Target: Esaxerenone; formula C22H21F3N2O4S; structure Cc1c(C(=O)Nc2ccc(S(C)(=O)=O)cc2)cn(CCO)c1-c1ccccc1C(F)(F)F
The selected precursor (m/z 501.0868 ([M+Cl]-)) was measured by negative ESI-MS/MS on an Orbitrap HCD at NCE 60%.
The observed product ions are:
**LESS ABUNDANT [5 to 30%]** 122.0243	155.0036	168.0808	184.0556	224.0683	286.1098
**ABUNDANT [over 30%]** 68.9951	170.0271	365.0950
